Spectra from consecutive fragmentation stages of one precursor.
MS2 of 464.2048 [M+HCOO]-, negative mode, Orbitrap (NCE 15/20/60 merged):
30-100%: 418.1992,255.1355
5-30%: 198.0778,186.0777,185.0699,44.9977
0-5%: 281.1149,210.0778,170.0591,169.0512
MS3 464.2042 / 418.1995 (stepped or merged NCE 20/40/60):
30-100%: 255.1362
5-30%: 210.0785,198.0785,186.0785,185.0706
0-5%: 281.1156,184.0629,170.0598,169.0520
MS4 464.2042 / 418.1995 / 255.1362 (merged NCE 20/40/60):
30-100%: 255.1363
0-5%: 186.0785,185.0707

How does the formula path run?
C23H26N7O4-, minus CH2O2 gives C22H24N7O2-, minus C9H9NO2 gives C13H15N6-
formula: C22H25N7O2
smiles: CCOc1ccccc1NC(=O)N1CCN(c2ccc(Nc3cccnc3)nn2)CC1
